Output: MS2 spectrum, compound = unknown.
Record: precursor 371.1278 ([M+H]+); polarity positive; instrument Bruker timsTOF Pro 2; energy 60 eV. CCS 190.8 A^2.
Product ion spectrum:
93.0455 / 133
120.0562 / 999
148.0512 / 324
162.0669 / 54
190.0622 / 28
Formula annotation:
C19H19ClN4O2
Groups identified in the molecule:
amide, benzene ring, pyrazole, aryl chloride
Structure, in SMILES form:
Cc1oc(-c2cnn(C)c2)nc1C(=O)N1CC(C)(C)c2c(Cl)cccc21
